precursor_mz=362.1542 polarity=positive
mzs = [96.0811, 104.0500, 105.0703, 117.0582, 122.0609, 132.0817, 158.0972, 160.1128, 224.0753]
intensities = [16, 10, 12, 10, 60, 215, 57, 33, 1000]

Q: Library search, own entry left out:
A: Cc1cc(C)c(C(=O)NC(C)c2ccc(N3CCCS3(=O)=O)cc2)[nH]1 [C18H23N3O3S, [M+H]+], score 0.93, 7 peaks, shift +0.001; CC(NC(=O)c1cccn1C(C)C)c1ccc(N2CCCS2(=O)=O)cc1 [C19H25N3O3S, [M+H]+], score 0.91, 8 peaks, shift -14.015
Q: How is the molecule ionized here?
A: [M+H]+
Q: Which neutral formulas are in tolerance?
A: C16H28NO4PS (-2.1 ppm), C18H23N3O3S (+2.5 ppm), C9H28N7O2PS2 (-4.0 ppm), C16H20FN7S (-4.3 ppm), C11H26ClFN5O3P (+6.5 ppm); 78 CHNOPSFCl formulas within 10 ppm
Q: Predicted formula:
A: C18H23N3O3S
Q: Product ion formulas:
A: 224.0753 C11H14NO2S+; 160.1128 C11H14N+; 158.0972 C11H12N+; 132.0817 C9H10N+; 122.0609 C7H8NO+
Q: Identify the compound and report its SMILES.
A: Cc1c(C(=O)NC(C)c2ccc(N3CCCS3(=O)=O)cc2)ccn1C
Q: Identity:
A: N-{1-[4-(1,1-dioxo-1lambda6,2-thiazolidin-2-yl)phenyl]ethyl}-1,2-dimethyl-1H-pyrrole-3-carboxamide
Q: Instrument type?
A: Bruker timsTOF Pro 2
Q: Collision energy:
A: 40 eV
Q: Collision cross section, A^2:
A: 190.8
